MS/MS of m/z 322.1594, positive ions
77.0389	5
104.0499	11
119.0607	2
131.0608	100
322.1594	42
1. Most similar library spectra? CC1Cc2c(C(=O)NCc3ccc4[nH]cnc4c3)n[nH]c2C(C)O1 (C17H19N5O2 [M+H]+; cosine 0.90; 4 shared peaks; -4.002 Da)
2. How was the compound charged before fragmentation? [M+H]+
3. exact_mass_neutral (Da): 321.1511
4. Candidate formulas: C14H17F2N7 (+2.4 ppm), C10H22F3N3O5 (+3.0 ppm), C16H23N3O2S (+3.2 ppm), C14H25FNO4P (+5.0 ppm), C11H23F4N3OS (+7.2 ppm); 33 CHNOPSFCl formulas within 10 ppm
5. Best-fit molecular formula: C16H23N3O2S
6. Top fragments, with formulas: 131.0608 C8H7N2+; 77.0389 C6H5+
7. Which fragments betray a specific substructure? 77.0389 = phenyl
8. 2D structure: CN(Cc1nc2ccccc2[nH]1)S(=O)(=O)CCC1CCCC1
9. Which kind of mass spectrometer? Bruker timsTOF Pro 2
10. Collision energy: stepped 20/40/60 eV
11. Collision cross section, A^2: 182.7
